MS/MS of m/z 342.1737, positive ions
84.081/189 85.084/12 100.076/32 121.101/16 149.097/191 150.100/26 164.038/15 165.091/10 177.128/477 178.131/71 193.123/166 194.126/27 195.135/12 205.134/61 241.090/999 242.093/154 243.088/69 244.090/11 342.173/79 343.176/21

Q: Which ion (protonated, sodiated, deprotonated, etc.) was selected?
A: [M+H]+
Q: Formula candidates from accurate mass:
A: C17H27NO4S (+1.0 ppm), C18H20FN5O (+3.6 ppm), C15H30ClFNO2P (-6.6 ppm), C13H29ClN3O3P (+8.6 ppm); 36 CHNOPSFCl formulas within 10 ppm
Q: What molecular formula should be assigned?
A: C17H27NO4S
Q: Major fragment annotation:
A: 241.090 C12H17O3S+; 177.128 C12H17O+; 149.097 C10H13O+; 100.076 C5H10NO+; 84.081 C5H10N+
Q: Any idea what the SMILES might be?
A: CCOc1cc(C)c(S(=O)(=O)NCC2CCCO2)cc1C(C)C
Q: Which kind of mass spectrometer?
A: Bruker timsTOF Pro 2
Q: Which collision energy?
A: 20 eV
Q: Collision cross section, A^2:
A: 184.5
